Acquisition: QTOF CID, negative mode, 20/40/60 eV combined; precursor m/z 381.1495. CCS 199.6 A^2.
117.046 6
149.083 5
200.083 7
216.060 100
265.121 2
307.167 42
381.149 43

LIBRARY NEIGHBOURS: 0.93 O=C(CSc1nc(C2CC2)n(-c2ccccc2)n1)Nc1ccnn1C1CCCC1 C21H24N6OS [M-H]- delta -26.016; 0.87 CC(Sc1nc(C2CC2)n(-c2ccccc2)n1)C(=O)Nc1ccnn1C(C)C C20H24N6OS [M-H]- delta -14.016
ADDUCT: [M-H]-
CANDIDATE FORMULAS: C19H22N6OS (-2.1 ppm), C15H24F2N2O7 (+4.2 ppm), C16H29ClFN2O3P (-5.4 ppm); 104 CHNOPSFCl formulas within 10 ppm
FORMULA: C19H22N6OS
FRAGMENTS: 216.060 C11H10N3S-
RDBE: 12
SMILES: CC(C)n1nccc1NC(=O)CSc1nc(C2CC2)n(-c2ccccc2)n1
